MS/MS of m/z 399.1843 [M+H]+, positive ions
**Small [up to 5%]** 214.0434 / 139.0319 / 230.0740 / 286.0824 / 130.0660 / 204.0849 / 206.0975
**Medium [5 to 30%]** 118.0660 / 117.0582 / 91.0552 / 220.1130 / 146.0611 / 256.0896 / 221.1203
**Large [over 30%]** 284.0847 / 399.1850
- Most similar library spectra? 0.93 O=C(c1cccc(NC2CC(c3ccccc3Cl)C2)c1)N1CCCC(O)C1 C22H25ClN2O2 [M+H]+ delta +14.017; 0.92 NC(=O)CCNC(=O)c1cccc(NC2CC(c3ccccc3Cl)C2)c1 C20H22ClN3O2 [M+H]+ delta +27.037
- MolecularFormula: C23H27ClN2O2
- Top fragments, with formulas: 284.0847 C17H15ClNO+; 118.0660 C8H8N+; 117.0582 C8H7N+
- Notable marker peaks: 91.0552 = benzyl/tropylium
- Hydrogen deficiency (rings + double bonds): 11
- Structure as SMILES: C1CCC(CO)CN1C(=O)c1cccc(NC2CC(c3ccccc3Cl)C2)c1
- Instrument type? Bruker timsTOF Pro 2
- Collision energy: 20/40/60 eV combined
- CCS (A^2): 204.0
